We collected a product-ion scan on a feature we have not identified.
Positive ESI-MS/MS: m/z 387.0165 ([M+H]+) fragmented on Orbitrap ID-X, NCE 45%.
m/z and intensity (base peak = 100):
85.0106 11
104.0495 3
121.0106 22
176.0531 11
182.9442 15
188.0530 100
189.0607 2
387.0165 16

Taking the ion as [M+H]+, the neutral mass is 387.0165 - 1.0073 = 386.0092 Da.
Elemental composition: C18H15BrN2OS, +1.0 ppm, RDBE 12.
Fragment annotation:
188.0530 C11H10NS+, loss of C7H6BrNO
182.9442 C7H4BrO+, loss of C11H12N2S
176.0531 C10H10NS+, loss of C8H6BrNO
104.0495 C7H6N+, loss of C11H10BrNOS
Compound: Cc1nc(-c2ccccc2)sc1CNC(=O)c1cccc(Br)c1; Formula: C18H15BrN2OS
Exact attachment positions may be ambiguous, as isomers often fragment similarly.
